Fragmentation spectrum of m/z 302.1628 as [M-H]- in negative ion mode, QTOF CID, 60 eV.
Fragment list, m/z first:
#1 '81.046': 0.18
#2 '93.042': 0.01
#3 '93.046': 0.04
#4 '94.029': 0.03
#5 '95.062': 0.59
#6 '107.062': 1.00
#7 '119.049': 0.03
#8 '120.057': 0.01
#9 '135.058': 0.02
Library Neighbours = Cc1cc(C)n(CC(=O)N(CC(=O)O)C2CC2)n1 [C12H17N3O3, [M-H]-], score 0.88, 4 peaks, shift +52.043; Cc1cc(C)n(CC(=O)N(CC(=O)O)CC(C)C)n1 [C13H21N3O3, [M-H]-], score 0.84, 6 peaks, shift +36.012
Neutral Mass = 303.1695
Formula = C15H21N5O2
Fragments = 107.062 C6H7N2-; 95.062 C5H7N2-; 94.029 C5H4NO-; 93.046 C5H5N2-; 81.046 C4H5N2-
Smiles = Cc1cc(C)n(CC(=O)NC2CCOC2c2ccnn2C)n1
